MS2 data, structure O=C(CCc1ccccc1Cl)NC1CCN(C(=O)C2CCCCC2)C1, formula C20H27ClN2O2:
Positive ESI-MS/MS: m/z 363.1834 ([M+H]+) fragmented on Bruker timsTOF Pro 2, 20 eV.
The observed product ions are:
(83.086,55)
(197.165,111)
(198.149,21)
(235.101,33)
(253.111,999)
(363.184,934)
CCS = 185.4
